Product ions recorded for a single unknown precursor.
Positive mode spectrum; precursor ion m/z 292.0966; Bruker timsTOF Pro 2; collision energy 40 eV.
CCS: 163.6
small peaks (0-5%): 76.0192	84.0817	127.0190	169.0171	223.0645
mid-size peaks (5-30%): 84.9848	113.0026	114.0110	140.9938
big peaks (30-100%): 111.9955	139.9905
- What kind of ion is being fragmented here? [M+H]+
- Deduce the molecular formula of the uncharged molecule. C13H14ClN5O
- Write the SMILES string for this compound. O=C(c1ccncc1Cl)N1CCCC(n2ccnn2)C1
